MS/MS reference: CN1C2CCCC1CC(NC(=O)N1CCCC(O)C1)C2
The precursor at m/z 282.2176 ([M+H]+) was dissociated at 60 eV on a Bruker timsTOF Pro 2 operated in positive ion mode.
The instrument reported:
181.134:100[C10H17N2O+] 138.127:19[C9H16N+] 124.112:4[C8H14N+] 107.087:4[C8H11+] 97.088:10[C6H11N+] 96.082:18[C6H10N+] 91.054:8[C7H7+] 84.082:8[C5H10N+] 81.070:10[C6H9+] 79.054:19[C6H7+] 77.038:5[C6H5+] 70.066:3[C4H8N+]
